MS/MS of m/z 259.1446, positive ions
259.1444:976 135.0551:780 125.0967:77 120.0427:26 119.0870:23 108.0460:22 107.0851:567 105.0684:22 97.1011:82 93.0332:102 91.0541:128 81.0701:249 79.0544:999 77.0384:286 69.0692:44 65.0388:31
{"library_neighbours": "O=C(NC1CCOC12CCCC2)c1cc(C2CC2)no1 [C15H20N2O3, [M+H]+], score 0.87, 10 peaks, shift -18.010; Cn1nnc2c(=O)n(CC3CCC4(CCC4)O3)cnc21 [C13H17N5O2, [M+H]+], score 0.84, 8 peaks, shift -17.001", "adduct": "[M+H]+", "formula": "C15H18N2O2", "fragments": "135.0551 C7H7N2O+; 97.1011 C7H13+; 93.0332 C6H5O+; 81.0701 C6H9+; 79.0544 C6H7+; 77.0384 C6H5+; 69.0692 C5H9+; 65.0388 C5H5+", "diagnostic_ions": "77.0384 = phenyl", "smiles": "Oc1ccc(-c2noc(CCC3CCCC3)n2)cc1", "name": "4-[5-(2-cyclopentylethyl)-1,2,4-oxadiazol-3-yl]phenol", "instrument": "Bruker timsTOF Pro 2", "collision_energy": "stepped 20/40/60 eV", "ccs": "167.2"}
